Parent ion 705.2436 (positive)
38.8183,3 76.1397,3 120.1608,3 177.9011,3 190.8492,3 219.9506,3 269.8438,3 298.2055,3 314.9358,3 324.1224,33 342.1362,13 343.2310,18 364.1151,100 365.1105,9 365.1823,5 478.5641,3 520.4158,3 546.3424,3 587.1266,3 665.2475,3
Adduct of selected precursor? [2M+Na]+. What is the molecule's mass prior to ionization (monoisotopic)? 341.1263. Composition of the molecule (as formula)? C19H19NO5. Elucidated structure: O=C(O)c1ccccc1-c1ccccc1C(=O)NCC1COCCO1. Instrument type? Bruker timsTOF Pro 2. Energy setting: 40 eV. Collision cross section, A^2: 238.5.
